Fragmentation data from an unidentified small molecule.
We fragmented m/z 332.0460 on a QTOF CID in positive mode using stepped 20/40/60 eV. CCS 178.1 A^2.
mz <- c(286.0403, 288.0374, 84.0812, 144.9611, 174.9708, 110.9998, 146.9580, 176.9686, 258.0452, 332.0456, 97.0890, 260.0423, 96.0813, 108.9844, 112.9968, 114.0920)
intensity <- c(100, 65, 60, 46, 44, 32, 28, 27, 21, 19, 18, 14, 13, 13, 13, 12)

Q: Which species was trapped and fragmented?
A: [M+H]+
Q: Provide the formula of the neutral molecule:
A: C14H15Cl2NO4
Q: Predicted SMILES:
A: O=C(O)C1CCCCN1C(=O)COc1cc(Cl)cc(Cl)c1
Q: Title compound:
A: 1-[2-(3,5-dichlorophenoxy)acetyl]piperidine-2-carboxylic acid
